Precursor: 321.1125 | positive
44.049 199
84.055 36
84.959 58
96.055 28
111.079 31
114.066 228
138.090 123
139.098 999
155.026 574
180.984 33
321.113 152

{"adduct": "[M+H]+", "formula": "C15H17ClN4O2", "fragments": "155.026 C8H8ClO+; 139.098 C6H11N4+; 138.090 C6H10N4+; 84.055 C3H6N3+; 44.049 C2H6N+", "name": "2-(3-CHLORO-4-METHOXYPHENYL)-1-{3-METHYL-5H,6H,7H,8H-[1,2,4]TRIAZOLO[4,3-A]PYRAZIN-7-YL}ETHAN-1-ONE", "smiles": "COc1ccc(CC(=O)N2CCn3c(C)nnc3C2)cc1Cl", "instrument": "Orbitrap ID-X", "collision_energy": "45% (normalized)"}
